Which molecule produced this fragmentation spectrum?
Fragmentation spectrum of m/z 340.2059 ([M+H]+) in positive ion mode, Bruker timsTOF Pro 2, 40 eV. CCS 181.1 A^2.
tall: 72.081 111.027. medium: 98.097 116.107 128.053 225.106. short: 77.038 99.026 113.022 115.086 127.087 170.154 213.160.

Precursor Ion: C17H30N3O2S+
Formula: C17H29N3O2S
Smiles: CC1CN(C(C)(C)CNC(=O)NCCc2cccs2)CC(C)O1
